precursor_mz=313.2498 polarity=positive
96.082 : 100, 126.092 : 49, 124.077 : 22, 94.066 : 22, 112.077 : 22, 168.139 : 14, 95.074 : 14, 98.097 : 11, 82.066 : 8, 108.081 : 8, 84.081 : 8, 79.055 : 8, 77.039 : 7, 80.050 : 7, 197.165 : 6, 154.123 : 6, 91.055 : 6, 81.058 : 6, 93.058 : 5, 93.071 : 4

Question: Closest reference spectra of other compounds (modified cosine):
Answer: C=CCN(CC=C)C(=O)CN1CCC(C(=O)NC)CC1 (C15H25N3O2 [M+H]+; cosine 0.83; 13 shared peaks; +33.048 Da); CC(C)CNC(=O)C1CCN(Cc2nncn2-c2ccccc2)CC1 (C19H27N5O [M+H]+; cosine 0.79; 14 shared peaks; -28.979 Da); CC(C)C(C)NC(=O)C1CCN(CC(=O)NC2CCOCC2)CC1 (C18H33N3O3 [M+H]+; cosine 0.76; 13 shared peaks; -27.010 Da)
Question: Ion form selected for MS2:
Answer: [M+H]+
Question: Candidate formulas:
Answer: C17H32N2O3 (+3.9 ppm), C17H32F4 (-4.8 ppm), C12H30F2N6O (-7.7 ppm), C10H29FN8O2 (+8.9 ppm), C22H32O (-8.9 ppm); 6 CHNOPSFCl formulas within 10 ppm
Question: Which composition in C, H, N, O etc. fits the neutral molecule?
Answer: C17H32N2O3
Question: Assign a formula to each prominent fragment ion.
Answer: 126.092 C7H12NO+, 124.077 C7H10NO+, 112.077 C6H10NO+, 96.082 C6H10N+, 94.066 C6H8N+
Question: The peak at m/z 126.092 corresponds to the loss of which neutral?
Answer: C10H21NO2
Question: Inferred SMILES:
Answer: CC(C)N(C)C(=O)C1CCN(CC(O)C2(O)CCCC2)CC1
Question: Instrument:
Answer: Bruker timsTOF Pro 2
Question: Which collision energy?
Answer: 60 eV
